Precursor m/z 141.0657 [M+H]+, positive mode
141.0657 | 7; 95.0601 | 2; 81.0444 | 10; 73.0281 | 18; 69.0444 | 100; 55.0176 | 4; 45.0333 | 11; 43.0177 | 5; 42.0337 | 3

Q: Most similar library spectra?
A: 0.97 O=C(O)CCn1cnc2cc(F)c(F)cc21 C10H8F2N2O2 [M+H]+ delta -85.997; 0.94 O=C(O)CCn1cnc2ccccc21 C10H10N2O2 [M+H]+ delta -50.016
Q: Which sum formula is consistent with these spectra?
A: C6H8N2O2
Q: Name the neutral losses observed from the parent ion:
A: C2H4O2 (acetic acid) to 81.0444
Q: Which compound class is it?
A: Azoles
Q: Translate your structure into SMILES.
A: O=C(O)CCn1ccnc1
Q: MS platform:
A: Orbitrap ID-X
Q: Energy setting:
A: NCE 45
